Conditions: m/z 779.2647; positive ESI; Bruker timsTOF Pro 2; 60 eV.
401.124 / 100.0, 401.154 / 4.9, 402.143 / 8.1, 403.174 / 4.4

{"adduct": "[2M+Na]+", "neutral_mass": "378.1362", "formula": "C17H22N4O4S", "precursor_ion": "C34H44N8NaO8S2+"}
